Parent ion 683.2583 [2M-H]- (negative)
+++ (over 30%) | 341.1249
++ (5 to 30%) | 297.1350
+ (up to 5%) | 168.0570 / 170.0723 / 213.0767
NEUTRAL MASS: 342.1328
FORMULA: C17H18N4O4
FRAGMENTS: 341.1249 C17H17N4O4-; 168.0570 C10H6N3-
GROUPS: carboxylic acid, amide, methoxy, aniline nitrogen, benzene ring, pyrrolidine
SMILES: COC1(C(=O)O)CCN(C(=O)c2cccc(Nc3cnccn3)c2)C1
INSTRUMENT: Bruker timsTOF Pro 2
COLLISION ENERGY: stepped 20/40/60 eV
CCS: 255.5
